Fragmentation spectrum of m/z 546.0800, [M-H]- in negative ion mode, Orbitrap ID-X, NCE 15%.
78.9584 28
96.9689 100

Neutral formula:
C23H20F2N5O5PS
Major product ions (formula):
78.9584 O3P-
Which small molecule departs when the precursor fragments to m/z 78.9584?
C23H19F2N5O2S
Which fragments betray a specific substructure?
78.9584 = metaphosphate
Structure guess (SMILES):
CC(c1nc(-c2ccc(C#N)cc2)cs1)C(Cn1cncn1)(OCOP(=O)(O)O)c1ccc(F)cc1F
Exam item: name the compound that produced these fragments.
Fosravuconazole
